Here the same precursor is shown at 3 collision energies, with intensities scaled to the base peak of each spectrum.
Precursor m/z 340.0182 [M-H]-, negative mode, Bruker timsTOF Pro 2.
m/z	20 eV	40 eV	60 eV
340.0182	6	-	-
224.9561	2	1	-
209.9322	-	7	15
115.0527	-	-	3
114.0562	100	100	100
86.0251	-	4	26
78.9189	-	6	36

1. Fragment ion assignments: 209.9322 C8H3BrO2-, 114.0562 C5H8NO2-, 86.0251 C3H4NO2-, 78.9189 Br-
2. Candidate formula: C14H16BrNO4
3. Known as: 2-[2-(5-bromo-2-methoxyphenyl)-N-cyclopropylacetamido]acetic acid
4. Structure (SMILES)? COc1ccc(Br)cc1CC(=O)N(CC(=O)O)C1CC1
